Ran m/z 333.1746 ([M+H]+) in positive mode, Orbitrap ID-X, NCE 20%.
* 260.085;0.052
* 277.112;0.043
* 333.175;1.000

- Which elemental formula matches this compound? C17H24N4OS
- Functional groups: amide; pyrrolidine; thiophene; pyrimidine
- Give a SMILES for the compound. CCc1cc2c(N3CCC(C(=O)NC(C)(C)C)C3)ncnc2s1
